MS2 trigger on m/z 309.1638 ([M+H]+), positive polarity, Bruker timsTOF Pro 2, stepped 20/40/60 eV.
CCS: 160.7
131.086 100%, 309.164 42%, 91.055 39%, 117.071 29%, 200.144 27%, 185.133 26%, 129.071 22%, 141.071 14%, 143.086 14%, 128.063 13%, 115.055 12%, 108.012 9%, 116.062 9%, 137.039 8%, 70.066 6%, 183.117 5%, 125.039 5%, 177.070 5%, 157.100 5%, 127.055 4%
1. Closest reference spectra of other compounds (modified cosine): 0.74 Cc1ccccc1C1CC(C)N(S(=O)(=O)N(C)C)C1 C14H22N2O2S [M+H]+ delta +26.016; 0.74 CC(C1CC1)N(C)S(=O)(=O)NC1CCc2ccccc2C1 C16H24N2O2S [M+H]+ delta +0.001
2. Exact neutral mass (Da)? 308.1558
3. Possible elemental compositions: C16H24N2O2S (+2.2 ppm), C15H26ClFO3 (+3.5 ppm), C18H25ClO2 (+7.2 ppm), C8H21ClN10O (-7.5 ppm); 27 CHNOPSFCl formulas within 10 ppm
4. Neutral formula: C16H24N2O2S
5. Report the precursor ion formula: C16H25N2O2S+
6. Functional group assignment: sulfonamide, benzene ring, pyrrolidine
7. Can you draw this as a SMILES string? CN(C)S(=O)(=O)N1CCCC1C1CCCc2ccccc21
